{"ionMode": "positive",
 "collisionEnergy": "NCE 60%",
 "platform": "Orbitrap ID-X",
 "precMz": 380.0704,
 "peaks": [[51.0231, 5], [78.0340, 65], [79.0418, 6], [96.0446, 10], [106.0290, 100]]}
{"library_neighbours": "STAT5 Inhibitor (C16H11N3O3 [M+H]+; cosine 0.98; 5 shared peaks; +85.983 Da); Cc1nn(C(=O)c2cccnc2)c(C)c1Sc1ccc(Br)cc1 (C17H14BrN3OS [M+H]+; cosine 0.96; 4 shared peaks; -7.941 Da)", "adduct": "[M+H]+", "formula": "C19H13N3O4S", "fragments": "106.0290 C6H4NO+; 96.0446 C5H6NO+; 78.0340 C5H4N+", "rdbe": "15", "groups": "ester, aniline nitrogen, sulfonamide, benzene ring, pyridine", "smiles": "S1(=O)(=O)N=C(Nc2ccc(OC(=O)c3cccnc3)cc2)c2ccccc21"}
